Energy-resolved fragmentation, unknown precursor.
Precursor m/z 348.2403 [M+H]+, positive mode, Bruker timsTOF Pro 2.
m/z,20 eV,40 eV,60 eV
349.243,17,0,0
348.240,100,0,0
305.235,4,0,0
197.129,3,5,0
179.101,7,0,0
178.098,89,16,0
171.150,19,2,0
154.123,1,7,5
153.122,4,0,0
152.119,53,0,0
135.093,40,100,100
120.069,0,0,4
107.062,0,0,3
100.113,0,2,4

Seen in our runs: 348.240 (C18H30N5O2+) tops the low-energy scan, 135.093 (C8H11N2+) tops the high-energy scan.
Fragments	178.098 C9H12N3O+; 171.150 C9H19N2O+; 152.119 C8H14N3+; 135.093 C8H11N2+
Formula	C18H29N5O2
Smiles	O=C(NCCC(=O)N1CCCCCC1)NCc1cn2c(n1)CCCC2
